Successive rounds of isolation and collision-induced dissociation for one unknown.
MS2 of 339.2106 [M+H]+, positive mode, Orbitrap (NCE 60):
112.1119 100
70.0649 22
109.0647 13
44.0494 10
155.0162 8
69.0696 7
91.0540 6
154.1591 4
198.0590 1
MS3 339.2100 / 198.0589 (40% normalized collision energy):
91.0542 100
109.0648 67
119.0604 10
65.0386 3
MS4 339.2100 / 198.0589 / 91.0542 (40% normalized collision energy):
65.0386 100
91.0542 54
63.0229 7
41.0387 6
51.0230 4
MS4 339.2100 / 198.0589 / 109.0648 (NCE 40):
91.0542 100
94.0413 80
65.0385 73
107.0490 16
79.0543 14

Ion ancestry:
C18H31N2O2S+, minus C9H19N gives C9H12NO2S+, minus C2H5NO2S gives C7H7+
Formula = C18H30N2O2S
Smiles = Cc1cccc(S(=O)(=O)N(C)C(C)CCN2CCC(C)CC2)c1
